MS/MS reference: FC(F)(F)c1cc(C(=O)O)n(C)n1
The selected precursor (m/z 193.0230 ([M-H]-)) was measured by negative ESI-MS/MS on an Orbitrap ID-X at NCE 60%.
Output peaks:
+++ [30-100%]	64.0062 [C3N2-]	68.9952 [CF3-]
++ [5-30%]	54.0344	79.0296 [C4H3N2-]
+ [0-5%]	44.9978 [CHO2-]	65.0140 [C3HN2-]	66.9984	89.0028
